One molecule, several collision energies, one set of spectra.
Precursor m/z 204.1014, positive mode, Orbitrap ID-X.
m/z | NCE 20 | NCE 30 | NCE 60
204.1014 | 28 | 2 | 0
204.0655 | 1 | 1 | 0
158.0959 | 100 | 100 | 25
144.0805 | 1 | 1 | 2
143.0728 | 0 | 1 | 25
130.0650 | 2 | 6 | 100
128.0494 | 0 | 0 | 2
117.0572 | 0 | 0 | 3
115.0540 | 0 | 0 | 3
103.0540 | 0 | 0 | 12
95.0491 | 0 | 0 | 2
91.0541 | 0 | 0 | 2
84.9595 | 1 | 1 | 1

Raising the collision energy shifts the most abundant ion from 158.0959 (C11H12N+) to 130.0650 (C9H8N+).
What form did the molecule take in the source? [M+H]+. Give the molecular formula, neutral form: C12H13NO2. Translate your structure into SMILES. CCn1cc(CC(=O)O)c2ccccc21.
